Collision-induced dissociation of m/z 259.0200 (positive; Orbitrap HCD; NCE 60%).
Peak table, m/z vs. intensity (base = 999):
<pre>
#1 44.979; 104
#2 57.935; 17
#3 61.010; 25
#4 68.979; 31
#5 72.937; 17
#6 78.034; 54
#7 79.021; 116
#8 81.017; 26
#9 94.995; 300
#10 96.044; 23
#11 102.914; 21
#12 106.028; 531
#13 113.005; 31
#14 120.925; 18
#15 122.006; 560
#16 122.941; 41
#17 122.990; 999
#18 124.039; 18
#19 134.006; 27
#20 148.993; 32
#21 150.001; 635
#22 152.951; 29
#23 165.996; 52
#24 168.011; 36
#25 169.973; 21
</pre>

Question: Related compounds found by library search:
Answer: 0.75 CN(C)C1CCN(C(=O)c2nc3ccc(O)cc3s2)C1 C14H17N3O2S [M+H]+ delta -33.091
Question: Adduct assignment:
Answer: [M+H]+
Question: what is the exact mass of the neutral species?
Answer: 258.0133
Question: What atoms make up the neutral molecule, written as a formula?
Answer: C9H10N2O3S2
Question: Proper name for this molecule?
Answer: ethoxzolamide
Question: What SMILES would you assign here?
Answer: CCOc1ccc2nc(S(N)(=O)=O)sc2c1
